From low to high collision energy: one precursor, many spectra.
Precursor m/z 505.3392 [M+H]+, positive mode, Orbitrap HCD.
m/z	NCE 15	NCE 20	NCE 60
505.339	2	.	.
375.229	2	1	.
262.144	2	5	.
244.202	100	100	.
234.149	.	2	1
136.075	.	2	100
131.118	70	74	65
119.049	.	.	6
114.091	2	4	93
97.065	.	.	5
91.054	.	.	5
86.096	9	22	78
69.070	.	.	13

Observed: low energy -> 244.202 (C12H26N3O2+) base peak; high energy -> 136.075 (C8H10NO+) base peak.
- Neutral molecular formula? C27H44N4O5
- Identify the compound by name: dihexa
- What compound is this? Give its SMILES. CCCCCC(=O)NC(Cc1ccc(O)cc1)C(=O)NC(C(=O)NCCCCCC(N)=O)C(C)CC
